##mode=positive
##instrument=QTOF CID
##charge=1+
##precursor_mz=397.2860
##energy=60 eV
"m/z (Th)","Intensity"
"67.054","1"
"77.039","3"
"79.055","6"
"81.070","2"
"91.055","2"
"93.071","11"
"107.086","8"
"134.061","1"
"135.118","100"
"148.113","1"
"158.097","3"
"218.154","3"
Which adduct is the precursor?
[M+H]+
Which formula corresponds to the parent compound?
C25H36N2O2
Functional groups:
amide; benzene ring
Assigned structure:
Cc1cccc(C(C)C)c1NC(=O)CCCNC(=O)C12CC3CC(CC(C3)C1)C2
Name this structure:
4-[(adamantan-1-yl)formamido]-N-[2-methyl-6-(propan-2-yl)phenyl]butanamide
